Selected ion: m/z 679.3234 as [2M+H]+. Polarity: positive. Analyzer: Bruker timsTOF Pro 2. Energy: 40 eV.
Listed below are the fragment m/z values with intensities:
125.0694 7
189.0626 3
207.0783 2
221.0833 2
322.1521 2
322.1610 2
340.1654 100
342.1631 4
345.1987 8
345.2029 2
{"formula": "C19H21N3O3", "fragments": "340.1654 C19H22N3O3+, 125.0694 C6H9N2O+", "groups": "amide; lactam; alcohol; benzene ring; pyridine", "smiles": "O=C(Nc1cnccc1CO)C1CC(=O)N(CCc2ccccc2)C1"}
